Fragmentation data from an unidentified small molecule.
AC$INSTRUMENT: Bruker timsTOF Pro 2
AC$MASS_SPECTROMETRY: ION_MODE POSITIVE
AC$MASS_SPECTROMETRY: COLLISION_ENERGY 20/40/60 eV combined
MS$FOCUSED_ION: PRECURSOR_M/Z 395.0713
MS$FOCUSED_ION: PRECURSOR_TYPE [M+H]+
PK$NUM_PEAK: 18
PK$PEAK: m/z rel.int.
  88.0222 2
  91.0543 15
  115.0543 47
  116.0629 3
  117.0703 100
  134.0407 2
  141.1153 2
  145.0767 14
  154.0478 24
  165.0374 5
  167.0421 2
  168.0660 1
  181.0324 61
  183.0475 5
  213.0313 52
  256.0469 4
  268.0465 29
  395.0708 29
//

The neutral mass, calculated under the [M+H]+ assumption, is 395.0713 - 1.0073 = 394.0640 Da.
221 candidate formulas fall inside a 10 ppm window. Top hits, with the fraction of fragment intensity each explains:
C13H12ClFN10S +0.1 ppm, 100%
C10H15FN8O4S2 -0.4 ppm, 100%
C15H15ClF4N4S -0.5 ppm, 100%
C17H15FN2O6S +1.4 ppm, 100%
C15H17F3N2O3S2 +1.9 ppm, 100%
Product-ion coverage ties C15H17F3N2O3S2 with C13H12ClFN10S; formula assigned as C15H17F3N2O3S2 (+1.9 ppm, RDBE 7).
Fragment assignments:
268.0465 C12H14NO2S2+, loss of C3H4F3NO
213.0313 C6H8F3N2OS+, loss of C9H10O2S
183.0475 C9H11O2S+, loss of C6H7F3N2OS
165.0374 C9H9OS+, loss of C6H9F3N2O2S
154.0478 C5H7F3NO+, loss of C10H11NO2S2
117.0703 C9H9+, loss of C6H9F3N2O3S2
115.0543 C9H7+, loss of C6H11F3N2O3S2
91.0543 C7H7+, loss of C8H11F3N2O3S2; benzyl/tropylium
These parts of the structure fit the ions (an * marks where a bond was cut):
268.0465 *C1CSCN1S(=O)(=O)c1ccc2c(c1)CCC2
213.0313 *N1CSCC1C(=O)NCC(F)(F)F
183.0475 *S(=O)(=O)c1ccc2c(c1)CCC2
154.0478 *CC(*)C(=O)NCC(F)(F)F
This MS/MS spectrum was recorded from O=C(NCC(F)(F)F)C1CSCN1S(=O)(=O)c1ccc2c(c1)CCC2, which has the formula C15H17F3N2O3S2.
